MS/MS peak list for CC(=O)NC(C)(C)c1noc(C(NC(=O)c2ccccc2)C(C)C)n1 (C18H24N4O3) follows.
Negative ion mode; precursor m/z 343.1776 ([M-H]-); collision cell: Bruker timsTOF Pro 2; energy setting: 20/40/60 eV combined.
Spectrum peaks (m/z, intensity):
**LARGE [>30%]** 217.0985, 120.0463, 343.1768
**MEDIUM [5-30%]** 244.1085, 202.0876, 190.0869, 244.1151, 174.0912
**SMALL [<5%]** 222.1232, 139.0862, 172.0522
